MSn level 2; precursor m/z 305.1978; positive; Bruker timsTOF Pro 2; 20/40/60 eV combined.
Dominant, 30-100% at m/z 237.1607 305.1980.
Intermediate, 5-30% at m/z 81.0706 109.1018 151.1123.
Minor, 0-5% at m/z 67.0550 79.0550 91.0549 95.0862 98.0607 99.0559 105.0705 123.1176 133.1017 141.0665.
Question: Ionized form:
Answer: [M+H]+
Question: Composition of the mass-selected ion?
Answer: C16H25N4O2+
Question: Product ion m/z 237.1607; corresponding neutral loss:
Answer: C3H4N2
Question: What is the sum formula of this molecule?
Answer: C16H24N4O2
Question: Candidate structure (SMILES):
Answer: O=C1NCC(C2CCCCCC2)C(=O)N1CCn1cccn1
